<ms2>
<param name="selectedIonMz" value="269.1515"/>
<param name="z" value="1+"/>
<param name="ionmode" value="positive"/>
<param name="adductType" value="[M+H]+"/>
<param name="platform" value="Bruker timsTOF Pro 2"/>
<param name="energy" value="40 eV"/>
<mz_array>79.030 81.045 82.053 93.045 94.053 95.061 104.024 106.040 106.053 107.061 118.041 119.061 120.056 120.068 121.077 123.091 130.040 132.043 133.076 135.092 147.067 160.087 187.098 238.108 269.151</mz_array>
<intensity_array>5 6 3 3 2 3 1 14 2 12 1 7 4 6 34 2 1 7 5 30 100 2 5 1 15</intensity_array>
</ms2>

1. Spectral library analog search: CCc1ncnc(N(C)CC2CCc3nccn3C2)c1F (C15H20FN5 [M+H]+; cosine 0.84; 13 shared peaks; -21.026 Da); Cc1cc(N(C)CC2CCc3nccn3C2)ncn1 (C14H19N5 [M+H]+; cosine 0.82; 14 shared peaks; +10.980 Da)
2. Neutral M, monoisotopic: 268.1436
3. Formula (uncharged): C14H16N6
4. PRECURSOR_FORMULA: C14H17N6+
5. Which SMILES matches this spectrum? n1ccnc(C#N)c1N(C)CC1CCc2nccn2C1
